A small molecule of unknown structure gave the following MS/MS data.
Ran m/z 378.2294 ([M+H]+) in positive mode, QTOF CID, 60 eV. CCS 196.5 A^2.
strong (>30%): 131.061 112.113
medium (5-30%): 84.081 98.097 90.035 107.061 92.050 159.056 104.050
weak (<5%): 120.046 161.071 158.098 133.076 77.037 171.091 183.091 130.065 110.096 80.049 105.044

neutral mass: 377.2216
precursor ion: C22H28N5O+
fragments: 131.061 C8H7N2+; 112.113 C7H14N+; 98.097 C6H12N+; 90.035 C6H4N+; 84.081 C5H10N+
formula: C22H27N5O
rdbe: 12
groups: amide, tertiary amine, pyridine, pyrrolidine, imidazole
smiles: CCN1CCCC1CN(Cc1ccncc1)C(=O)c1ccc2cnc(C)n2c1
